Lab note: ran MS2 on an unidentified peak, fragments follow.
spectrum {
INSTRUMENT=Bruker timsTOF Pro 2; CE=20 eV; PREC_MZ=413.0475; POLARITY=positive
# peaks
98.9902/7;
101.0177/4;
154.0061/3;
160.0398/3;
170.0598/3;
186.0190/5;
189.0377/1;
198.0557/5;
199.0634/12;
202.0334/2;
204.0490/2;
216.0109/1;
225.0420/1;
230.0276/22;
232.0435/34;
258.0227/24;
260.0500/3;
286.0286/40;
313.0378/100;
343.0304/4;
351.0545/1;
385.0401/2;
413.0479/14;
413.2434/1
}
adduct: [M+H]+
formula: C19H13ClN4O3S
groups: amide; benzene ring; furan; aryl chloride
smiles: Cc1nnsc1C(=O)Nc1c(C(=O)Nc2cccc(Cl)c2)oc2ccccc12
